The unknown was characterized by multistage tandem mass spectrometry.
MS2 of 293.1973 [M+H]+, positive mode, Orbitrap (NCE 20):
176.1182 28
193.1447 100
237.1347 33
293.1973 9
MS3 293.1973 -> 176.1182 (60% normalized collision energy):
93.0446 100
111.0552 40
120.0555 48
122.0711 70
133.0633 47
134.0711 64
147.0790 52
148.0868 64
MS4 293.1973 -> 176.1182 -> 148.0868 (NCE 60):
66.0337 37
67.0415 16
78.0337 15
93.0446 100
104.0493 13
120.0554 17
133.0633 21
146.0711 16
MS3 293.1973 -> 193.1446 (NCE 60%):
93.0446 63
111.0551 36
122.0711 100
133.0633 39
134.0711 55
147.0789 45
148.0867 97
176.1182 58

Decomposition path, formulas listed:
C15H25N4O2+ -(C5H11NO2)-> C10H14N3+ -(C2H4)-> C8H10N3+
C15H25N4O2+ -(C5H8O2)-> C10H17N4+
FORMULA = C15H24N4O2
SMILES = CC(C)(C)OC(=O)NC1CCCN(c2ncccc2N)C1
NAME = tert-butyl (1-(3-aminopyridin-2-yl)piperidin-3-yl)carbamate
